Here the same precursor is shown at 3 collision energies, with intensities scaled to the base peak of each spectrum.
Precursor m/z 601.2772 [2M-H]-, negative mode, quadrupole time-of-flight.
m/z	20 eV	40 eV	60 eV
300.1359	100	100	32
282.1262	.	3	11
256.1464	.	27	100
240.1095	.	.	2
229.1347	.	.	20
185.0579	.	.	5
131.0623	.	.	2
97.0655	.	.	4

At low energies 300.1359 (C16H18N3O3-) dominates the spectrum; 256.1464 (C15H18N3O-) does so at high energies.
{"fragments": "300.1359 C16H18N3O3-; 282.1262 C16H16N3O2-; 256.1464 C15H18N3O-", "formula": "C16H19N3O3", "smiles": "CC(C)(CC(=O)O)CC(=O)Nc1cnn(-c2ccccc2)c1"}
